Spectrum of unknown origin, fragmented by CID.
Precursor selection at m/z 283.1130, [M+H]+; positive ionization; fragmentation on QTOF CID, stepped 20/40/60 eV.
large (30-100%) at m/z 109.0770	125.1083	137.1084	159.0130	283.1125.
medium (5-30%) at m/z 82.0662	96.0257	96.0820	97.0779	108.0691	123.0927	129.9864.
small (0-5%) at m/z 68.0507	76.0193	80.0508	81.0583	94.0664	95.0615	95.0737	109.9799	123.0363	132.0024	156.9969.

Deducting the [M+H]+ adduct from the precursor gives 283.1130 - 1.0073 = 282.1057 Da.
Mass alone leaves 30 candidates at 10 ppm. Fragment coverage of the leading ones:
C9H17F2N4O2P 0.0 ppm, 94%
C10H19FN2O4S +2.7 ppm, 86%
C13H16ClFN4 +3.4 ppm, 93%
C11H12F2N6O +5.9 ppm, 87%
C13H18N2O3S +6.8 ppm, 87%
Tie-break: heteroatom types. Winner C13H16ClFN4 (+3.4 ppm, RDBE 7); runner-up C9H17F2N4O2P needs more element kinds.
Interpreting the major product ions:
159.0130 C6H5ClFN2+, loss of C7H12N2
137.1084 C8H13N2+, loss of C5H4ClFN2
129.9864 C5H2ClFN+, loss of C8H15N3
125.1083 C7H13N2+, loss of C6H4ClFN2
109.0770 C6H9N2+, loss of C7H8ClFN2
97.0779 C5H9N2+, loss of C8H8ClFN2
96.0257 C5H3FN+, loss of C8H14ClN3
Fragment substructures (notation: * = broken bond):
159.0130 *CNc1ncc(F)cc1Cl
137.1084 *Cc1c(C)nn(CC)c1C
129.9864 *c1ncc(F)cc1Cl
125.1083 *c1c(C)nn(CC)c1C
The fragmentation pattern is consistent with CCn1nc(C)c(CNc2ncc(F)cc2Cl)c1C, formula C13H16ClFN4.
